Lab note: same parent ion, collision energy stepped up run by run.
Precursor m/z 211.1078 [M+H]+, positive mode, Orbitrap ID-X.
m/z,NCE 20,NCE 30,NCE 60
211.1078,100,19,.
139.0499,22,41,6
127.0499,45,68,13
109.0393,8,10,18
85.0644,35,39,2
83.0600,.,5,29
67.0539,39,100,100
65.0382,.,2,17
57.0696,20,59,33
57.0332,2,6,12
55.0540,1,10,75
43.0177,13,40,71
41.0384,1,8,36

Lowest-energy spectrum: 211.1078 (C10H15N2O3+) on top. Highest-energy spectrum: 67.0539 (C5H7+) on top.
Major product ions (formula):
139.0499 C6H7N2O2+; 127.0499 C5H7N2O2+; 109.0393 C5H5N2O+; 85.0644 C5H9O+; 83.0600 C4H7N2+; 67.0539 C5H7+; 65.0382 C5H5+; 57.0696 C4H9+
Formula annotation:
C10H14N2O3
Top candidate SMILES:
Cc1c(C(=O)O)cnn1C1CCOCC1
Name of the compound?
5-methyl-1-(oxan-4-yl)-1H-pyrazole-4-carboxylic acid
